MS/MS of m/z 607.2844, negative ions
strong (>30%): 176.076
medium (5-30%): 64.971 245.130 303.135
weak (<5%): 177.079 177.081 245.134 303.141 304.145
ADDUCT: [2M-H]-
FORMULA: C13H24N2O4S
FRAGMENTS: 176.076 C7H14NO2S-; 64.971 HO2S-
GROUPS: carboxylic acid, sulfonamide
SMILES: C1CCCC(N(C)S(=O)(=O)N(CC(=O)O)CC2CC2)C1
INSTRUMENT: Bruker timsTOF Pro 2
COLLISION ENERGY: 60 eV
CCS: 238.6
